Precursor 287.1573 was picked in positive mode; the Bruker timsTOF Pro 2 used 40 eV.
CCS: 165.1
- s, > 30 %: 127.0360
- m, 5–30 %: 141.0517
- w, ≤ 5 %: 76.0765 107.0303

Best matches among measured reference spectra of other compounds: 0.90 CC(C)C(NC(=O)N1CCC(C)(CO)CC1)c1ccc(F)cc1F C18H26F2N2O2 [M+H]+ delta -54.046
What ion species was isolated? [M+H]+
From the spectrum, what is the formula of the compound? C14H20F2N2O2
Proposed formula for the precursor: C14H21F2N2O2+
Main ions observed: 127.0360 C7H5F2+
Can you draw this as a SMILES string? CC(O)CNC(=O)NC(c1ccc(F)cc1F)C(C)C
Compound: 1-[1-(2,4-difluorophenyl)-2-methylpropyl]-3-[(2R)-2-hydroxypropyl]urea
